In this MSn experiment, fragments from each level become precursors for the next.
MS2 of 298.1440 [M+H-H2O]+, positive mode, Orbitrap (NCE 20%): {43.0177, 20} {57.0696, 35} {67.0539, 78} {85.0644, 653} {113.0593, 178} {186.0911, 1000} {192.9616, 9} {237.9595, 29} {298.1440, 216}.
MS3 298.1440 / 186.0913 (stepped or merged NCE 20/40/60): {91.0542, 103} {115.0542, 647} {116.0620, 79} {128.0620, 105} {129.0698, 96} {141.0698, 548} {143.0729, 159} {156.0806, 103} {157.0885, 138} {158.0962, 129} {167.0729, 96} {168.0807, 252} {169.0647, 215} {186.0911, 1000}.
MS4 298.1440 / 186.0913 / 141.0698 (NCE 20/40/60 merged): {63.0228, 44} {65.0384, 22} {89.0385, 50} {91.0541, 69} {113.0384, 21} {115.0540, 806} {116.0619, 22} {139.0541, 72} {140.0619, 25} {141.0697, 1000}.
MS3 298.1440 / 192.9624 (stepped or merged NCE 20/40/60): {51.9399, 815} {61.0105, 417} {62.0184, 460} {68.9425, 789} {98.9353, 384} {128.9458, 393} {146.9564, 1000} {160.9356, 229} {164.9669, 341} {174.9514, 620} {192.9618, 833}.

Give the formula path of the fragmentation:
C18H20NO3+, minus C6H8O2 gives C12H12NO+, minus CH3NO gives C11H9+
Formula: C18H21NO4
Smiles: O=C(NCC(O)c1ccc(-c2ccco2)cc1)C1CCOCC1
